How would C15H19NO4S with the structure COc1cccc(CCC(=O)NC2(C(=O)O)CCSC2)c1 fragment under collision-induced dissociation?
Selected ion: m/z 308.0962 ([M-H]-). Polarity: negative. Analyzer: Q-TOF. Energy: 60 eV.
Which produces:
177.092:0.09; 161.061:0.26 (C10H9O2-); 146.037:0.64 (C9H6O2-)
145.029:0.62 (C9H5O2-); 119.050:1.00 (C8H7O-); 118.043:0.12 (C8H6O-)
103.055:0.25 (C8H7-); 92.026:0.33 (C6H4O-)
